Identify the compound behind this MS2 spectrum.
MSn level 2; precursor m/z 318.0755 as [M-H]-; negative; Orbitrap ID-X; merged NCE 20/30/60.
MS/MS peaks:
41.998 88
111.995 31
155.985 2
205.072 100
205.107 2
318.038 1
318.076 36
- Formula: C14H14ClN5O2
- SMILES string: O=C(NCCCNC(=O)c1cccnc1Cl)c1cnccn1
